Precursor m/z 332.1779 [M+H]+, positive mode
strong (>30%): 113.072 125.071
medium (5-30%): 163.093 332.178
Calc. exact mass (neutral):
331.1696
Top-ranked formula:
C18H22FN3O2
Predicted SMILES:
COc1nn(C)cc1CNC(=O)C1(c2ccc(F)cc2)CCCC1
Instrument:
Bruker timsTOF Pro 2
Which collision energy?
20 eV
CCS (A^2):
177.9
